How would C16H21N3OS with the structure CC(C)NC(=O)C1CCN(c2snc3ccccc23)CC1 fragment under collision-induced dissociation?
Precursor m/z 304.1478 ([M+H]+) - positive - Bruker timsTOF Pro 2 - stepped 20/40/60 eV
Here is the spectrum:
up to 5%:
69.0704 [C5H9+] 109.0115 151.0334 [C7H7N2S+] 262.1012 [C13H16N3OS+]
5 to 30%:
136.0225 [C7H6NS+] 112.0766 [C6H10NO+] 245.0751 [C13H13N2OS+] 163.0331 [C8H7N2S+] 217.0802 [C12H13N2S+] 154.1237 [C9H16NO+]
over 30%:
304.1486 [C16H22N3OS+]
